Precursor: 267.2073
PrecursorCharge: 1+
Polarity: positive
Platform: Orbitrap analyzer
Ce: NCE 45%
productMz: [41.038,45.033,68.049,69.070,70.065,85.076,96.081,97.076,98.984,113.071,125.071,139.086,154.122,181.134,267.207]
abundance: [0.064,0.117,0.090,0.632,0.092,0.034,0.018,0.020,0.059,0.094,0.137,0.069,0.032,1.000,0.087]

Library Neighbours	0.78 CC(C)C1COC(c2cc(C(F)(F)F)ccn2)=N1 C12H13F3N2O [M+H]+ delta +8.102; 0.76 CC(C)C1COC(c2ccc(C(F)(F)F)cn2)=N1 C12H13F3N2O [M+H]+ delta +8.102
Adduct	[M+H]+
Neutral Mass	266.1994
Formula	C15H26N2O2
Fragments	181.134 C10H17N2O+; 139.086 C7H11N2O+; 125.071 C6H9N2O+; 113.071 C5H9N2O+; 70.065 C4H8N+; 69.070 C5H9+; 68.049 C4H6N+; 45.033 C2H5O+
Smiles	CC(C)C1COC(C(C)(C)C2=NC(C(C)C)CO2)=N1
